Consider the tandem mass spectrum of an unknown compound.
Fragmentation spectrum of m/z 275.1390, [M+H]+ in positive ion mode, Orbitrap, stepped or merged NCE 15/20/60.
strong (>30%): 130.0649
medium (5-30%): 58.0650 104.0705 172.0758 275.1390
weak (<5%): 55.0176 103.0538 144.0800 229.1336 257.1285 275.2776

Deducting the [M+H]+ adduct from the precursor gives 275.1390 - 1.0073 = 274.1317 Da.
Mass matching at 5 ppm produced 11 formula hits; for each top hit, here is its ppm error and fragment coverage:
C15H18N2O3 -0.1 ppm, 99%
C7H20ClFN6O2 -1.1 ppm, 36%
C9H19N6O2P +3.7 ppm, 34%
Going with C15H18N2O3 here - most fragments fit it, -0.1 ppm off, RDBE 8.
Candidate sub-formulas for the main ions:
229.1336 C14H17N2O+, loss of formic acid (or H2O + CO) (CH2O2)
172.0758 C11H10NO+, loss of C4H9NO2
130.0649 C9H8N+, loss of C6H11NO3; indolylmethyl (quinolinium)
104.0705 C4H10NO2+, loss of C11H9NO
58.0650 C3H8N+, loss of C12H11NO3
Each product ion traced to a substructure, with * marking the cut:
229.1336 *C(CC)NC(=O)CCc1c[nH]c2ccccc12
172.0758 *C(=O)CCc1c[nH]c2ccccc12
130.0649 *Cc1c[nH]c2ccccc12
104.0705 *NC(CC)C(=O)O
Everything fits CCC(NC(=O)CCc1c[nH]c2ccccc12)C(=O)O, a C15H18N2O3 molecule.
What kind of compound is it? Carboxylic acids and derivatives / Amino acids, peptides, and analogues
